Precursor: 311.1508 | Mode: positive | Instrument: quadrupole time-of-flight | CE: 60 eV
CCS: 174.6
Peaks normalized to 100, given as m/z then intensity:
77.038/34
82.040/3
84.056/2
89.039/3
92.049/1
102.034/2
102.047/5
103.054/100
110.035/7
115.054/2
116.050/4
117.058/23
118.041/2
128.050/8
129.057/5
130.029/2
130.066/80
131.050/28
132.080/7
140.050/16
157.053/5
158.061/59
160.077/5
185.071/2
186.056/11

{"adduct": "[M+H]+", "formula": "C17H18N4O2", "name": "6-(furan-2-yl)-2-methyl-N-[1-(propan-2-yl)-1H-pyrazol-5-yl]pyridine-3-carboxamide", "smiles": "c1cc(C(=O)Nc2ccnn2C(C)C)c(C)nc1-c1ccco1"}
